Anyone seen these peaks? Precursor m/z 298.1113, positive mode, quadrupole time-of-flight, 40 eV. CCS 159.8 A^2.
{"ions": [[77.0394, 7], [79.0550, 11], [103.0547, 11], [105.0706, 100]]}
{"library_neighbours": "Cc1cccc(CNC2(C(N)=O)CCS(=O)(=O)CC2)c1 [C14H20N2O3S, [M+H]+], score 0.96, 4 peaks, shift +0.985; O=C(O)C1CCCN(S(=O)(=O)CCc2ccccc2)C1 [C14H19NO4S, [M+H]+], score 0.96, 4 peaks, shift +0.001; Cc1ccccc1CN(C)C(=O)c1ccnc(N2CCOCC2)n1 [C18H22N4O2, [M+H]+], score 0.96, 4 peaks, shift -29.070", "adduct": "[M+H]+", "formula": "C14H19NO4S", "fragments": "105.0706 C8H9+, 103.0547 C8H7+, 79.0550 C6H7+", "diagnostic_ions": "77.0394 = phenyl", "groups": "carboxylic acid; sulfonamide; benzene ring; piperidine", "smiles": "O=C(O)C1CCN(S(=O)(=O)CCc2ccccc2)CC1", "name": "1-(2-phenylethanesulfonyl)piperidine-4-carboxylic acid"}
